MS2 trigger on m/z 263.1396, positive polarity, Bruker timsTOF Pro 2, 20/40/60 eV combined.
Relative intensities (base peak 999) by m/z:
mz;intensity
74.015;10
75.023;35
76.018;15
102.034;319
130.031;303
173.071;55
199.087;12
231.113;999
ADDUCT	[M+H]+
CANDIDATE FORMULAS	C7H18N8OS (-0.4 ppm), C14H18N2O3 (+2.2 ppm), C13H23ClO3 (-4.8 ppm), C7H15FN8O2 (+8.1 ppm); 13 CHNOPSFCl formulas within 10 ppm
FORMULA	C14H18N2O3
NEUTRAL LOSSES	CH4O (methanol) to 231.113
GROUPS	amide; methoxy; nitrile; benzene ring
NAME	3-cyano-N,N-bis(2-methoxyethyl)benzamide
SMILES	COCCN(CCOC)C(=O)c1cccc(C#N)c1
